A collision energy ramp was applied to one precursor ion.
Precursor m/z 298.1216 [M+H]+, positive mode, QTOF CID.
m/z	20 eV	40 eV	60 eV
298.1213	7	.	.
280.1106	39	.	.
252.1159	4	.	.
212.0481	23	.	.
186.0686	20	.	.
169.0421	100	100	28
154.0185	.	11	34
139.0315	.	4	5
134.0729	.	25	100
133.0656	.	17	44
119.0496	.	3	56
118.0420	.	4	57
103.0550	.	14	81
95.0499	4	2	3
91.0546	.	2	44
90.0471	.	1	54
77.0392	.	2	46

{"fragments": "280.1106 C15H19ClNO2+; 212.0481 C10H11ClNO2+; 186.0686 C9H13ClNO+; 169.0421 C9H10ClO+; 154.0185 C8H7ClO+; 133.0656 C9H9O+; 119.0496 C8H7O+; 103.0550 C8H7+", "formula": "C15H20ClNO3", "name": "N-[2-(2-chloro-4-methoxyphenyl)ethyl]-1-hydroxycyclopentane-1-carboxamide", "smiles": "c1c(OC)ccc(CCNC(=O)C2(O)CCCC2)c1Cl"}
